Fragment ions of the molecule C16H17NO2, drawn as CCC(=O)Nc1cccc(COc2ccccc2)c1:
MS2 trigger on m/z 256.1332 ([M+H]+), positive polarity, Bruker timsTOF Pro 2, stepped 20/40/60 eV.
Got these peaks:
77.039 (rel. int. 345) <C6H5+>
79.055 (rel. int. 112) <C6H7+>
94.065 (rel. int. 80) <C6H8N+>
106.065 (rel. int. 346) <C7H8N+>
107.049 (rel. int. 999) <C7H7O+>
150.092 (rel. int. 153) <C9H12NO+>
162.092 (rel. int. 867) <C10H12NO+>
Ion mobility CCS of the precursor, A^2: 165.1
